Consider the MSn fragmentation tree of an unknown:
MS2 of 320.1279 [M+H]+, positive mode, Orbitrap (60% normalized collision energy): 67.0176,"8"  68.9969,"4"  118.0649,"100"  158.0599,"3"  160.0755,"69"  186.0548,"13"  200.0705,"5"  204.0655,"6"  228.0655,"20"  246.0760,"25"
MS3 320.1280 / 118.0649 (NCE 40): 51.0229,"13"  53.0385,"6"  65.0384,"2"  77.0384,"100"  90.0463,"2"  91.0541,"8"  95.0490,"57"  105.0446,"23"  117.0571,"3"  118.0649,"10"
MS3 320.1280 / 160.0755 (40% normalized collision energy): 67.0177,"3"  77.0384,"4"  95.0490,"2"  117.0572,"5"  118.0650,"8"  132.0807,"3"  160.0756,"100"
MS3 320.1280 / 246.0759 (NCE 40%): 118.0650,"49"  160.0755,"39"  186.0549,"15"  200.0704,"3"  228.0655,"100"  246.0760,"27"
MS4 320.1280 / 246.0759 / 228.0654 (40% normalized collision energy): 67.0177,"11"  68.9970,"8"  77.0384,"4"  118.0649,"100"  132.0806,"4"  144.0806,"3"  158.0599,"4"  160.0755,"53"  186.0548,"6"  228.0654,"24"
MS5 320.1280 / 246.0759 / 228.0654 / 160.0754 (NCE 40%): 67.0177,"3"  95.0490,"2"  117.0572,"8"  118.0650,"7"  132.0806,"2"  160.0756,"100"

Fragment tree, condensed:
C20H18NO3+, minus C10H8O2 gives C10H10NO+
- Formula: C20H17NO3
- Proposed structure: CC(=O)c1c(O)cc(=O)n(-c2ccccc2)c1-c1ccc(C)cc1
